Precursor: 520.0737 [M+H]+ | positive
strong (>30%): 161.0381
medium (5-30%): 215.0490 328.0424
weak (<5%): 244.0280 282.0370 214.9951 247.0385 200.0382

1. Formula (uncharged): C16H21N7O7S3
2. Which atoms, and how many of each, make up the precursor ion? C16H22N7O7S3+
3. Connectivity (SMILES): COC1(NC(=O)CSCC(N)C(=O)O)C(=O)N2C(C(=O)O)=C(CSc3nnnn3C)CSC21
4. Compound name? Cefminox
5. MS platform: Orbitrap ID-X
6. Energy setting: NCE 15%
